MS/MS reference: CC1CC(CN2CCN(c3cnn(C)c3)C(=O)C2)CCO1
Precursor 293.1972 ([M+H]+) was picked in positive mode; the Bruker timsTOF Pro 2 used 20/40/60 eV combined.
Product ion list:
{293.198, 100} [C15H25N4O2+],{265.202, 81} [C14H25N4O+],{193.111, 10},{181.106, 7},{165.113, 19} [C8H13N4+],{138.104, 15} [C7H12N3+],{124.087, 19} [C6H10N3+],{113.094, 9} [C7H13O+],{111.081, 42} [C7H11O+],{95.086, 13} [C7H11+],
{95.060, 8} [C5H7N2+],{93.070, 5} [C7H9+],{81.044, 4} [C4H5N2+],{67.053, 4} [C5H7+]
CCS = 182.1
